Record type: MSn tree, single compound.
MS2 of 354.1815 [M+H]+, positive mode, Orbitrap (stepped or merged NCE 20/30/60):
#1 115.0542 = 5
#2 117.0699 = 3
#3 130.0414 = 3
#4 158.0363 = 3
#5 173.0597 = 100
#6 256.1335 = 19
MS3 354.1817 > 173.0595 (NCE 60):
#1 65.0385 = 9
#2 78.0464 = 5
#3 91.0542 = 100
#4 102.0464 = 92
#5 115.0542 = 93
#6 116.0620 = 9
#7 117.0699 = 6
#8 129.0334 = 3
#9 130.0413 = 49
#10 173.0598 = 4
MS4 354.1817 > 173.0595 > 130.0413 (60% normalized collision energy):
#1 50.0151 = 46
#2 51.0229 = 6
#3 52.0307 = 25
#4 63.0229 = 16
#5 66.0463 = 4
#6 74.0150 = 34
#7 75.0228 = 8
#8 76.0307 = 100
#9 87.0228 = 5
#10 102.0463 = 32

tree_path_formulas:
C20H24N3O3+ -(C9H15N3O)-> C11H9O2+ -(C2H3O)-> C9H6O+
{"formula": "C20H23N3O3", "smiles": "CCc1ccc2occ(C(=O)N3CCCCC3c3noc(CC)n3)c2c1"}
